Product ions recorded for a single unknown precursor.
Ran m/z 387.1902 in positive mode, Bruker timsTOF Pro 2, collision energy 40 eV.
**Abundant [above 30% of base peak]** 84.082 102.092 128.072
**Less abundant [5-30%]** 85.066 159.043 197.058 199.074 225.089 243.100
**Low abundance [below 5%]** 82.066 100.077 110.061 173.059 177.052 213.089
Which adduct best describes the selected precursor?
[M+H]+
Neutral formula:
C19H25F3N2O3
Give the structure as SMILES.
FC(F)(F)c1cccc(C2(CNC(=O)N3CCCC(O)C3)CCOCC2)c1
What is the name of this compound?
3-hydroxy-N-({4-[3-(trifluoromethyl)phenyl]oxan-4-yl}methyl)piperidine-1-carboxamide
